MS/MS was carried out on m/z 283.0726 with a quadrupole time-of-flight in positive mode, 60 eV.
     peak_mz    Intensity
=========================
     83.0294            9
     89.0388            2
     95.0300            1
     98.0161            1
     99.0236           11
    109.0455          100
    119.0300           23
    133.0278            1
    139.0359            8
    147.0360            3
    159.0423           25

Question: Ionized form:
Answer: [M+H]+
Question: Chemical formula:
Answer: C10H13F3N2O2S
Question: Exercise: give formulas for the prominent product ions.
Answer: 159.0423 C8H6F3+; 139.0359 C8H5F2+
Question: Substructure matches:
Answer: primary amine, sulfonamide, benzene ring, trifluoromethyl
Question: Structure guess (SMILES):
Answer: Cc1ccc(S(=O)(=O)NCCN)cc1C(F)(F)F
